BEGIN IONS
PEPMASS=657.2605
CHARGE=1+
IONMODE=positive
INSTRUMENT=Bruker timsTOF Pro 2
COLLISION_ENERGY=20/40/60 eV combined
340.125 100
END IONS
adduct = [2M+Na]+
neutral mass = 317.1351
formula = C14H18F3N3O2
precursor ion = C28H36F6N6NaO4+
